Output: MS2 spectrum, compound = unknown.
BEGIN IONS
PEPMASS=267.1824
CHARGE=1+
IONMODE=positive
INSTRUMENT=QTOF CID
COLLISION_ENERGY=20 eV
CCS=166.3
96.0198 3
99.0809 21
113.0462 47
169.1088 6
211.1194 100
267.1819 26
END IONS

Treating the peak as [M+H]+ leaves a neutral of 267.1824 - 1.0073 = 266.1751 Da.
At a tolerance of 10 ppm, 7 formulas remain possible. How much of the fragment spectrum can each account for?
C11H27N2O3P -3.0 ppm, 100%
C13H22N4O2 +3.2 ppm, 100%
C12H27ClN2O2 -3.7 ppm, 58%
C8H23ClN8 +6.4 ppm, 70%
Result: C13H22N4O2 (+3.2 ppm, RDBE 5). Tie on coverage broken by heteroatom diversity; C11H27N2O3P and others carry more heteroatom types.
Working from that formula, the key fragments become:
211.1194 C9H15N4O2+, loss of butene (C4H8)
169.1088 C7H13N4O+, loss of C6H10O
113.0462 C3H5N4O+, loss of C10H18O
99.0809 C6H11O+, loss of C7H12N4O
Candidate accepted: CC1(NC(=O)c2ncn(C(C)(C)C)n2)CCCOC1, C13H22N4O2.
